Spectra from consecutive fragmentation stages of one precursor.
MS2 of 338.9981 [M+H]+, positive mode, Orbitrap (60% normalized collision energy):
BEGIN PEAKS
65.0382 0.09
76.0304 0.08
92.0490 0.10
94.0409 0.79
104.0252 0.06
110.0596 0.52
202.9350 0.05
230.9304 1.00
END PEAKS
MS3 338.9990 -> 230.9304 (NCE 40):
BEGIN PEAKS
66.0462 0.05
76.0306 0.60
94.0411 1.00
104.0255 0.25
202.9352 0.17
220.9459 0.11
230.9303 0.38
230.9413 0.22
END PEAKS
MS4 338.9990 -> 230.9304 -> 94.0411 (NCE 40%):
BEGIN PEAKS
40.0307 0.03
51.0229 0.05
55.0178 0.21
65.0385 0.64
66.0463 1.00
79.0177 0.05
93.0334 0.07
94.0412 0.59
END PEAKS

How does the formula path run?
C13H12IN2O+ -(C6H8N2)-> C7H4IO+
Elemental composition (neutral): C13H11IN2O. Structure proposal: Cc1cccnc1NC(=O)c1ccccc1I.
